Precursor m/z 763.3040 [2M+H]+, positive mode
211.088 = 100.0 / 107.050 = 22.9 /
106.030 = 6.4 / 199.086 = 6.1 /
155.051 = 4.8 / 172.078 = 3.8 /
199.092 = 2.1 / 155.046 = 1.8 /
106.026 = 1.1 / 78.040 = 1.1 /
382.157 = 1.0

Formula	C24H19N3O2
Fragments	211.088 C13H11N2O+, 199.086 C12H11N2O+, 106.030 C6H4NO+
Smiles	O=C(Nc1ccc(CNC(=O)c2cccc3ccccc23)cc1)c1ccncc1
Name	N-(4-{[(naphthalen-1-yl)formamido]methyl}phenyl)pyridine-4-carboxamide
Instrument	Bruker timsTOF Pro 2
Collision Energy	60 eV
Ccs	270.4
